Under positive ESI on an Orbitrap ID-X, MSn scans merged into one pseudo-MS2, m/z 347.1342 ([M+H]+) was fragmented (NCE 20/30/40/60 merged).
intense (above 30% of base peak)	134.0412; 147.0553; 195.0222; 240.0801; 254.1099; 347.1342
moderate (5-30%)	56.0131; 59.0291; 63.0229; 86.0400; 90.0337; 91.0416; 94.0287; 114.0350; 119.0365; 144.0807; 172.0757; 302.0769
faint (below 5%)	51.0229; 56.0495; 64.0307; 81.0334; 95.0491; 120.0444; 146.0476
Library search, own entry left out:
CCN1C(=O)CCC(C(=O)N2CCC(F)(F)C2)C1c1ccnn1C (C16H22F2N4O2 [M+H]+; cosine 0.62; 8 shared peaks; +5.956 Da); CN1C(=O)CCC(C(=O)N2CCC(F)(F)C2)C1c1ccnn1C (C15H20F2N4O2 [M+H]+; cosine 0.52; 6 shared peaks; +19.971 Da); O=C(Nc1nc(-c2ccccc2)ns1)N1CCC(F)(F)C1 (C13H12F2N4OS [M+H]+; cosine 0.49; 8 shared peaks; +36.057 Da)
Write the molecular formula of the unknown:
C14H20F2N4O2S
Fragmentation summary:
302.0769 C12H14F2N3O2S+, 240.0801 C10H14N3O2S+, 195.0222 C8H7N2O2S+, 147.0553 C8H7N2O+, 134.0412 C5H6F2NO+
Identify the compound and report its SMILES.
C1CN(C(=O)Nc2ccc(S(=O)(=NC)N(C)C)cc2)CC1(F)F
